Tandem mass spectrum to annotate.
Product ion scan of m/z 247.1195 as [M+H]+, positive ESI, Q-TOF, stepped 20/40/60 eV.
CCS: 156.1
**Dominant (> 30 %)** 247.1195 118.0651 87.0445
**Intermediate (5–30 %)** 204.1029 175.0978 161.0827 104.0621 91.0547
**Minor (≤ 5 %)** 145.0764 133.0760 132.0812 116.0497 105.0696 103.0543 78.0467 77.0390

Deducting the [M+H]+ adduct from the precursor gives 247.1195 - 1.0073 = 246.1122 Da.
11 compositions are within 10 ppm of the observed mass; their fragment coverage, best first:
C12H14N4O2 +2.2 ppm, 100%
C9H15FN4O3 -2.4 ppm, 62%
C10H19N2O3P -4.5 ppm, 62%
C11H19ClN2O2 -5.2 ppm, 49%
C11H18O6 +7.7 ppm, 46%
C12H14N4O2 was retained as the molecular formula: +2.2 ppm, RDBE 8, best fragment agreement.
Peak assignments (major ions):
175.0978 C9H11N4+, loss of C3H4O2
161.0827 C8H9N4+, loss of C4H6O2
91.0547 C7H7+, loss of C5H8N4O2
87.0445 C4H7O2+, loss of C8H8N4
78.0467 C6H6+, loss of C6H9N4O2
77.0390 C6H5+, loss of C6H10N4O2; phenyl
This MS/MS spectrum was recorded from COC(=O)CCn1nnc(-c2ccc(C)cc2)n1, which has the formula C12H14N4O2.
